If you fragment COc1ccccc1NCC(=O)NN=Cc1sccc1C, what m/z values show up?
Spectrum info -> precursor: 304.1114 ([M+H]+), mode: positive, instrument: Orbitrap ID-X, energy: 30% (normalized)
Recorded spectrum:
121.0519 | 5 C7H7NO+
136.0753 | 100 C8H10NO+
141.0477 | 18 C6H9N2S+
153.0477 | 3 C7H9N2S+
181.0428 | 2 C8H9N2OS+
